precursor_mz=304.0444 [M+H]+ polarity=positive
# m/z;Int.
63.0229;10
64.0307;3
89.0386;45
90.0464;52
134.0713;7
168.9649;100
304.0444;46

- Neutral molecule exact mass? 303.0371
- Deduce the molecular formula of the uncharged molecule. C14H14BrN3
- Which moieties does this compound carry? benzene ring, pyrimidine, aryl bromide
- SMILES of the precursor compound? Brc1cccc(CNc2ccnc(C3CC3)n2)c1
- Instrument: Orbitrap ID-X, MSn scans merged into one pseudo-MS2
- CE: NCE 20/40/45/60 merged
